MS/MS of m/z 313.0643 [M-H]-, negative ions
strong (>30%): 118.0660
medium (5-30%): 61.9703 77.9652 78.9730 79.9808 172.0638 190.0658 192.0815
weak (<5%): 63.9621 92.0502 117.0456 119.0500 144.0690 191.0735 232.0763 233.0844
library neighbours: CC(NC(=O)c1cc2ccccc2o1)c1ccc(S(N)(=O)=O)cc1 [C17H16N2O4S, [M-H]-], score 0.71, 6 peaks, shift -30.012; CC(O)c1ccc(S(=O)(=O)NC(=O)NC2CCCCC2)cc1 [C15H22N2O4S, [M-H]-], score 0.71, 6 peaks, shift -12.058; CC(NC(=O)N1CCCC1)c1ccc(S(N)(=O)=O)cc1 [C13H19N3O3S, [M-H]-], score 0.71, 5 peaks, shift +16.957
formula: C16H14N2O3S
class: Benzene and substituted derivatives / Benzenesulfonamides
groups: sulfonamide; benzene ring
smiles: Cc1onc(-c2ccccc2)c1-c1ccc(S(N)(=O)=O)cc1
name: Valdecoxib
instrument: Orbitrap ID-X
collision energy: NCE 60
